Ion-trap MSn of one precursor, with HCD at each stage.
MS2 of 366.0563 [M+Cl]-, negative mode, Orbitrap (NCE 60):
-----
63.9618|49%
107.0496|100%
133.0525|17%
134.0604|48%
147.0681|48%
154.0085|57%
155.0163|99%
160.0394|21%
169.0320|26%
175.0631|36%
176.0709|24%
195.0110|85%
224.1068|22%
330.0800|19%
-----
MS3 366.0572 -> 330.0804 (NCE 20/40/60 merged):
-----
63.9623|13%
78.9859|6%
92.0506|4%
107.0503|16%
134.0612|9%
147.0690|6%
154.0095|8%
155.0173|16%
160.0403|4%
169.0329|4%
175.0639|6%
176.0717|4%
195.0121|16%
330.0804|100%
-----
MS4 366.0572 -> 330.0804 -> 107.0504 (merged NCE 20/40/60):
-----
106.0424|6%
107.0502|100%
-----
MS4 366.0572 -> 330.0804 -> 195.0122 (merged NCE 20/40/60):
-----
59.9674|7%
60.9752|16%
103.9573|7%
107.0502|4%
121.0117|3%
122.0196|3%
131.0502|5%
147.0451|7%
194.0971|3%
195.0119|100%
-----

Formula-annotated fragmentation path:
C17H17ClNO4S- -(ClH)-> C17H16NO4S- -(C10H9NO3S)-> C7H7O-
C17H17ClNO4S- -(ClH)-> C17H16NO4S- -(C8H9NO)-> C9H7O3S-
MolecularFormula: C17H17NO4S. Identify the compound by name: N-(4-{2-[(4-methylphenyl)sulfonyl]acetyl}phenyl)acetamide. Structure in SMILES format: CC(=O)Nc1ccc(C(=O)CS(=O)(=O)c2ccc(C)cc2)cc1.
